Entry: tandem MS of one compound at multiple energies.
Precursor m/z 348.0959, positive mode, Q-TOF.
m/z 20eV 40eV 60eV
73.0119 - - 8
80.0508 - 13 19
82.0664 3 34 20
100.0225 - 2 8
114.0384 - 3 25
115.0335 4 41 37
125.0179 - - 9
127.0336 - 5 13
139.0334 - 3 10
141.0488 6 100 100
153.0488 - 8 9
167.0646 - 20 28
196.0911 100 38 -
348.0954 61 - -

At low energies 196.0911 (C9H14N3S+) dominates the spectrum; 141.0488 (C6H9N2S+) does so at high energies.
Precursor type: [M+H]+
Exercise: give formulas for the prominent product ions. 196.0911 C9H14N3S+; 167.0646 C8H11N2S+; 141.0488 C6H9N2S+; 139.0334 C6H7N2S+; 127.0336 C5H7N2S+; 115.0335 C4H7N2S+; 82.0664 C5H8N+; 80.0508 C5H6N+
What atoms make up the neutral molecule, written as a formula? C15H17N5OS2
Identify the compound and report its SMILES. Cc1csc(N2CCN(Cc3nc(-c4ccsc4)no3)CC2)n1
Can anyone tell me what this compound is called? 1-(4-methyl-1,3-thiazol-2-yl)-4-{[3-(thiophen-3-yl)-1,2,4-oxadiazol-5-yl]methyl}piperazine
